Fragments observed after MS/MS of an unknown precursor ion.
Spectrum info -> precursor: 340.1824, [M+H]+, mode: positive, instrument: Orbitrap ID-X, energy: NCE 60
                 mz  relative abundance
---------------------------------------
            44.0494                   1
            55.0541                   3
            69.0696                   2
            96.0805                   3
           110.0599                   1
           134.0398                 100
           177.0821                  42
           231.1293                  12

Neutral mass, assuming [M+H]+: 340.1824 - 1.0073 = 339.1751 Da.
formula_candidates=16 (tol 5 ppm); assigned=C20H22FN3O; error=+1.3 ppm; rdbe=11
Major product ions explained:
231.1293 C14H16FN2+, loss of C6H7NO
177.0821 C10H10FN2+, loss of C10H13NO
134.0398 C8H5FN+, loss of C12H18N2O
Each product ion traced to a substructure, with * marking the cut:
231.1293 *CC1CCCN(Cc2ccc(C#N)cc2F)C1
134.0398 *Cc1ccc(C#N)cc1F
Solution: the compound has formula C20H22FN3O and SMILES Cc1cc(OCC2CCCN(Cc3ccc(C#N)cc3F)C2)ccn1.
